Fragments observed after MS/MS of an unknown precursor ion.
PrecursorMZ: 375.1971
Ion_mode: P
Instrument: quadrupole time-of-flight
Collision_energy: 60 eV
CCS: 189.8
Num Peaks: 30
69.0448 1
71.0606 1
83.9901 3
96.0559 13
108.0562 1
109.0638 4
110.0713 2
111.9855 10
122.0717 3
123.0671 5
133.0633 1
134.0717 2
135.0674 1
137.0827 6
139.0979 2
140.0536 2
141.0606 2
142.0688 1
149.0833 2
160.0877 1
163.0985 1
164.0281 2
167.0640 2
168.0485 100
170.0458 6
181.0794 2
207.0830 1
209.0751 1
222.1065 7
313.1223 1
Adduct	[M+H]+
Formula	C18H26N6OS
Smiles	CN(Cc1nccc(N)n1)C1CCN(C(=O)c2csc(C(C)(C)C)n2)C1
